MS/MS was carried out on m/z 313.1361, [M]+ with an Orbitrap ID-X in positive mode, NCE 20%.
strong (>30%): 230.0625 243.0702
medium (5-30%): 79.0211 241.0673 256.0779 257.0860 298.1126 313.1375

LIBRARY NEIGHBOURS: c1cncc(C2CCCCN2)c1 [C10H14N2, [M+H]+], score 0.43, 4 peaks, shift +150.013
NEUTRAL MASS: 313.1361
FORMULA: C16H19N5S
RDBE: 10
SMILES: Cc1nc(N2CCN(C)CC2)nc2c1Nc1ccccc1S2
